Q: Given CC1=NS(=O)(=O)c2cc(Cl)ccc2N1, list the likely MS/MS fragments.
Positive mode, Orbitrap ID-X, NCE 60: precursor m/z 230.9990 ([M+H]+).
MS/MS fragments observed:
large (30-100%) | 90.0335, 98.9993, 114.0102, 126.0102
medium (5-30%) | 42.0337, 63.0227, 72.9837, 81.0332, 91.0413, 108.0441, 142.0052
